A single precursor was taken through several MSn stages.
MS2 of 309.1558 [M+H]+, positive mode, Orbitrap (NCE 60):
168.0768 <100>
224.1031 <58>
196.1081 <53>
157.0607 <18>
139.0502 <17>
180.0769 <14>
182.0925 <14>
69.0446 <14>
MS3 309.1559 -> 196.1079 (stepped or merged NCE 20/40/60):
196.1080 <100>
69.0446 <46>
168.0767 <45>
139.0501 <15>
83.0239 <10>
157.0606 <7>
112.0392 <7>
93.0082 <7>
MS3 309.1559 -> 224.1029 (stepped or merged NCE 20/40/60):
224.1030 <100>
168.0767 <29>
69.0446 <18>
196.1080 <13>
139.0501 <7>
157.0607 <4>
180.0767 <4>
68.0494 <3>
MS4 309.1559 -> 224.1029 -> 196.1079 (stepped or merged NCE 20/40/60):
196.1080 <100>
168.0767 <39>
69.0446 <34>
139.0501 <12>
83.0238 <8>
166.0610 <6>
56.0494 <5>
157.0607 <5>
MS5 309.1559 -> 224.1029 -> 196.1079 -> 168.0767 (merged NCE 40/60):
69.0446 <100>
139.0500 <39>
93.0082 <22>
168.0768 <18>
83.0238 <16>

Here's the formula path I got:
C14H21N4O4+ -(C5H7NO2)-> C9H14N3O2+
C14H21N4O4+ -(C4H7NO)-> C10H14N3O3+ -(CO)-> C9H14N3O2+ -(C2H4)-> C7H10N3O2+
- Neutral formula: C14H20N4O4
- SMILES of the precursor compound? COc1cc(OC)nc(N2CCOC(C(=O)NC3CC3)C2)n1
- Common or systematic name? N-cyclopropyl-4-(4,6-dimethoxypyrimidin-2-yl)morpholine-2-carboxamide
